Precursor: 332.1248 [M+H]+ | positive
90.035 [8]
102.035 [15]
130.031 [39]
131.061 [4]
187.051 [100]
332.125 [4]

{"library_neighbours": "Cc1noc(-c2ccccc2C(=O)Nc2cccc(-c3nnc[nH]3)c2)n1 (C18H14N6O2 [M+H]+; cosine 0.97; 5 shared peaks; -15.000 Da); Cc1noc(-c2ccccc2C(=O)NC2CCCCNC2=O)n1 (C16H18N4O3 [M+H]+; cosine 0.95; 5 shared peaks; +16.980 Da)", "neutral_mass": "331.1168", "formula": "C16H17N3O5", "smiles": "c1(-c2nc(C)no2)ccccc1C(=O)N1CCOC(CC(=O)O)C1", "instrument": "Bruker timsTOF Pro 2", "collision_energy": "stepped 20/40/60 eV", "ccs": "171.8"}
